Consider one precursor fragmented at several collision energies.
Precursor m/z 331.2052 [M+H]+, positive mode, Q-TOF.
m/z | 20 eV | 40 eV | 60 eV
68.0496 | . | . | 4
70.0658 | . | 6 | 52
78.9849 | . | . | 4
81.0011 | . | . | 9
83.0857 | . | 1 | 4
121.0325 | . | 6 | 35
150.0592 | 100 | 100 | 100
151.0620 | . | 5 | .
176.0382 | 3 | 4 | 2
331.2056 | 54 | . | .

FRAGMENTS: 150.0592 C5H12NO2S+; 121.0325 C4H9O2S+; 70.0658 C4H8N+
FORMULA: C16H30N2O3S
SMILES: CS(=O)(=O)C1CCN(C(=O)NCC2CCC(C(C)C)CC2)C1
NAME: 3-methanesulfonyl-N-{[4-(propan-2-yl)cyclohexyl]methyl}pyrrolidine-1-carboxamide
